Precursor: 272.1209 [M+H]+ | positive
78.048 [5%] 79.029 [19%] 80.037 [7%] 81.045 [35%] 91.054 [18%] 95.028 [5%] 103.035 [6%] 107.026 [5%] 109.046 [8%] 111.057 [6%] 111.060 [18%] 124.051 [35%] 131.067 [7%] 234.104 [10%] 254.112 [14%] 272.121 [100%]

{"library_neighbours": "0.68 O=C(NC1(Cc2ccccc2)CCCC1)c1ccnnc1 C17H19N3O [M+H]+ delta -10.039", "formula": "C12H15F2N3O2", "fragments": "254.112 C12H14F2N3O+; 131.067 C7H9F2+; 124.051 C5H6N3O+; 111.060 C7H8F+; 109.046 C4H7F2O+; 81.045 C4H5N2+; 80.037 C4H4N2+; 79.029 C4H3N2+", "neutral_losses": "H2O (water) to 254.112", "smiles": "C1CC(O)(CNC(=O)c2cnccn2)CCC1(F)F", "instrument": "Bruker timsTOF Pro 2", "collision_energy": "stepped 20/40/60 eV", "ccs": "172.4"}
